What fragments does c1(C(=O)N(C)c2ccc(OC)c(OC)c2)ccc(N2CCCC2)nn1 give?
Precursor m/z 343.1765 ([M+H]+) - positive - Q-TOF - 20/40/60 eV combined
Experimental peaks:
```text
#1 (176.083 1.00) C9H10N3O+
#2 (343.178 0.86) C18H23N4O3+
#3 (120.081 0.31) C8H10N+
#4 (148.078 0.30) C9H10NO+
#5 (131.061 0.08) C8H7N2+
#6 (166.087 0.06) C9H12NO2+
#7 (77.039 0.05) C6H5+
#8 (78.036 0.05)
#9 (91.055 0.04) C7H7+
#10 (104.050 0.04) C7H6N+
```
